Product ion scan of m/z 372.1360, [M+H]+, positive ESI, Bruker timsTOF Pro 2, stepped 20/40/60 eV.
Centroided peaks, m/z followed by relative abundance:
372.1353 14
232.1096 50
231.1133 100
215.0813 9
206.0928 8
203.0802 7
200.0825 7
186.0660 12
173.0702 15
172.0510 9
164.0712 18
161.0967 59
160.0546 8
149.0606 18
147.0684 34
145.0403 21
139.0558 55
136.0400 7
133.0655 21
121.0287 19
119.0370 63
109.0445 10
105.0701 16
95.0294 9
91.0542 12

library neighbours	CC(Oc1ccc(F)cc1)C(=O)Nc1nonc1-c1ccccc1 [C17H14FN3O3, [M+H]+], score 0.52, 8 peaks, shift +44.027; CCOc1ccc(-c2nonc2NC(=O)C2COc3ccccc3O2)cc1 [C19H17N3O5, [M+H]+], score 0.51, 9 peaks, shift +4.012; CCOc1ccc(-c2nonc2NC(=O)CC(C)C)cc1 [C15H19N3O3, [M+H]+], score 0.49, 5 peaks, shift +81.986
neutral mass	371.1281
formula	C19H18FN3O4
diagnostic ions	109.0445 = fluorobenzyl
smiles	c1ccc(F)c(OC(C)C(=O)Nc2nonc2-c2ccc(OCC)cc2)c1
